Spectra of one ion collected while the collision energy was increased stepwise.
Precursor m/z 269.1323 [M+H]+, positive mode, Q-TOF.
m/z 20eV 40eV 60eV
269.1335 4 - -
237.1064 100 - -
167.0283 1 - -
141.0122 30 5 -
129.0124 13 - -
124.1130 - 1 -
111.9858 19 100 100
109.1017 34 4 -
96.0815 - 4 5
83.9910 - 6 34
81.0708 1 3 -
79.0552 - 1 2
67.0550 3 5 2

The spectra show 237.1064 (C12H17N2OS+) as the strongest signal at low energy, with 111.9858 (C4H2NOS+) taking its place at high energy.
{"fragments": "237.1064 C12H17N2OS+, 141.0122 C5H5N2OS+, 129.0124 C4H5N2OS+, 111.9858 C4H2NOS+, 109.1017 C8H13+, 83.9910 C3H2NS+", "formula": "C13H20N2O2S", "smiles": "CCCC1(COC)CCCN1C(=O)c1cscn1"}
